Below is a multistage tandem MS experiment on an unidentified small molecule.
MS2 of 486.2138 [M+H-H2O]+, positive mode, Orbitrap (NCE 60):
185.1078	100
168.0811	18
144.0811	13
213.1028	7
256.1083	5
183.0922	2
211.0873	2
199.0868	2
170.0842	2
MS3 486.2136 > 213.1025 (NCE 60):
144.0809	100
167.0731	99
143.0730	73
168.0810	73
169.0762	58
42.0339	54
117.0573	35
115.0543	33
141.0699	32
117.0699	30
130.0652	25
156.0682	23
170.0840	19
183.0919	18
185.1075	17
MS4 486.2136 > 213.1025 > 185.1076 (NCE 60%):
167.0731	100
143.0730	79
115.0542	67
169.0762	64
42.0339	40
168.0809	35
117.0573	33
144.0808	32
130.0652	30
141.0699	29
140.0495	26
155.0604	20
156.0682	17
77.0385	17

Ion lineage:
C27H28N5O4+ -(C14H15N3O3)-> C13H13N2O+ -(CO)-> C12H13N2+
Question: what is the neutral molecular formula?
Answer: C27H29N5O5
Question: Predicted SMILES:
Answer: C(C1C(=O)NC(O)(C(C)C)c2nc3ccccc3c(=O)n21)C1(O)c2ccccc2N2C(=O)C(C)(C)NC21
Question: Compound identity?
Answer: Scequinadoline I
Question: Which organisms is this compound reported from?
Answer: Pseudallescheria boydii
